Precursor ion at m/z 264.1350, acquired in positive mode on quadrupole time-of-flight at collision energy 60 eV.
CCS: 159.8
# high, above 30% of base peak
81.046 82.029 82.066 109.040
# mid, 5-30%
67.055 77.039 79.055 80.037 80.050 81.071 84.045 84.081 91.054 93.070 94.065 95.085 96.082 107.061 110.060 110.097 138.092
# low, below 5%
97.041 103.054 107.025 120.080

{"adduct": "[M+H]+", "neutral_mass": "263.1270", "precursor_ion": "C13H18N3O3+", "fragments": "109.040 C5H5N2O+, 82.066 C5H8N+, 82.029 C4H4NO+, 81.046 C4H5N2+, 77.039 C6H5+", "formula": "C13H17N3O3", "rdbe": "7", "groups": "carboxylic acid; amide; piperidine", "smiles": "O=C(O)CCC1CCCCN1C(=O)c1ccnnc1"}
